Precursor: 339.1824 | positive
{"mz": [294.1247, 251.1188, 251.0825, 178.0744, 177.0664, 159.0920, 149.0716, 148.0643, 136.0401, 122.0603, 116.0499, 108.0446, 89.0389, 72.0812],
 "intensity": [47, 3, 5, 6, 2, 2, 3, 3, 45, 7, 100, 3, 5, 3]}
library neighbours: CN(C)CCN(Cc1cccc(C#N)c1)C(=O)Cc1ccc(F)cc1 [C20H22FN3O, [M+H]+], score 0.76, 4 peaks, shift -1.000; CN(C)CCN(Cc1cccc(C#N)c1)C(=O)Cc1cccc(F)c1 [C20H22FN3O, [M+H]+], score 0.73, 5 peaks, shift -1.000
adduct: [M+H]+
formula: C19H22N4O2
precursor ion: C19H23N4O2+
fragments: 294.1247 C17H16N3O2+, 136.0401 C7H6NO2+, 116.0499 C8H6N+
neutral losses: C2H7N (dimethylamine or ethylamine) to 294.1247
rdbe: 11
smiles: Cc1ccc(C(=O)N(CCN(C)C)Cc2cccc(C#N)c2)c(=O)[nH]1
instrument: Bruker timsTOF Pro 2
collision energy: 40 eV
ccs: 179.9
